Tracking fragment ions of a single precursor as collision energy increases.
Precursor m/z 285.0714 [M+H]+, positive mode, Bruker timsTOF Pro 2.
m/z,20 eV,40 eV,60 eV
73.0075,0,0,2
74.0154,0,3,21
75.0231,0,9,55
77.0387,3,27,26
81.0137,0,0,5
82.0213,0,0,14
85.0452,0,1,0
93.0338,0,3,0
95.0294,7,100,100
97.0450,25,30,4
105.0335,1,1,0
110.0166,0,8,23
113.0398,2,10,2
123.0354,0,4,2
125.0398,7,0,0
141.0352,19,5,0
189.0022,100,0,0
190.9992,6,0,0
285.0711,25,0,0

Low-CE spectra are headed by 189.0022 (C7H6FO3S+); high-CE spectra are headed by 95.0294 (C6H4F+).
FRAGMENTS: 189.0022 C7H6FO3S+, 110.0166 C6H3FO+, 97.0450 C6H6F+, 95.0294 C6H4F+, 82.0213 C5H3F+, 77.0387 C6H5+, 75.0231 C6H3+, 74.0154 C6H2+
FORMULA: C12H13FN2O3S
SMILES: COc1ccc(F)cc1S(=O)(=O)n1nc(C)cc1C
